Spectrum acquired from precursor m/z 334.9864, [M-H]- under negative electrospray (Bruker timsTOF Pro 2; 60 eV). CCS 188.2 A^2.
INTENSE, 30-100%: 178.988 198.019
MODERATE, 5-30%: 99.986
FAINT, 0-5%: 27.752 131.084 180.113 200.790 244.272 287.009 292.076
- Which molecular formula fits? C12H8ClF3N2O2S
- Peak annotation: 178.988 C7H3ClF3-, 99.986 C3H2NOS-
- Inferred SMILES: O=C(NCc1csc(=O)[nH]1)c1ccc(Cl)c(C(F)(F)F)c1
- What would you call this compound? 4-chloro-N-[(2-oxo-2,3-dihydro-1,3-thiazol-4-yl)methyl]-3-(trifluoromethyl)benzamide
